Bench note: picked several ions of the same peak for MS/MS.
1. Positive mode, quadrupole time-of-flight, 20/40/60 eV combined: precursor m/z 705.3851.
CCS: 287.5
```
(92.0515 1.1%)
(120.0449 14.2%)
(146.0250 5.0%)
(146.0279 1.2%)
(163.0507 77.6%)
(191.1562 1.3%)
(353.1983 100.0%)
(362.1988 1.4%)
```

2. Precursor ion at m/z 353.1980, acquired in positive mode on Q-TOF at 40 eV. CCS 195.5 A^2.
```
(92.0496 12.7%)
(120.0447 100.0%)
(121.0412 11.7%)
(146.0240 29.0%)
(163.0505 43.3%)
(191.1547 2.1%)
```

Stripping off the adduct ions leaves 352.1889 from 705.3851 as [2M+H]+, 352.1907 from 353.1980 as [M+H]+.
Question: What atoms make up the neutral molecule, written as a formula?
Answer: C20H24N4O2
Question: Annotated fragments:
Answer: from the [M+H]+ precursor, 163.0505 C8H7N2O2+, 146.0240 C8H4NO2+, 120.0447 C7H6NO+, 92.0496 C6H6N+
Question: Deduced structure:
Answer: Cc1cccc(N2CCN(C(=O)c3ccc(NC(N)=O)cc3)CC2)c1C
